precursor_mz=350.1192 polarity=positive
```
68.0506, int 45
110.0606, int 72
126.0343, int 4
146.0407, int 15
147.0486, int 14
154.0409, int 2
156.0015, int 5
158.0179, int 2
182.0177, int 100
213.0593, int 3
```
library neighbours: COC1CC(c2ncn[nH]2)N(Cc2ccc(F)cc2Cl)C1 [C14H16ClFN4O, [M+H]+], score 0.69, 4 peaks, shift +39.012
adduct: [M+H]+
neutral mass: 349.1106
formula: C16H17ClFN5O
groups: tertiary amine; benzene ring; aryl fluoride; aryl chloride
smiles: Cc1noc(C)c1CN(C)Cc1cn(-c2ccc(F)c(Cl)c2)nn1
instrument: Bruker timsTOF Pro 2
collision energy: 40 eV
ccs: 185.3
